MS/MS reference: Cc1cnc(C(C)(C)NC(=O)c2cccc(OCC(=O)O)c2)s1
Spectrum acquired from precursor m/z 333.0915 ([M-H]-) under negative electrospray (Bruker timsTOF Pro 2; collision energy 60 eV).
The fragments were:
81.9752 (22), 92.0269 (999),
93.0344 (744), 98.0074 (348),
118.0302 (159), 135.0442 (163),
136.0404 (685), 160.0396 (83),
161.0471 (33), 173.0471 (70),
176.0715 (355), 183.0564 (24),
186.0555 (27), 187.0507 (34),
187.0633 (37), 188.0593 (150),
203.0829 (169), 211.0502 (59),
212.0598 (25), 225.0670 (115)
Collision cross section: 179.9
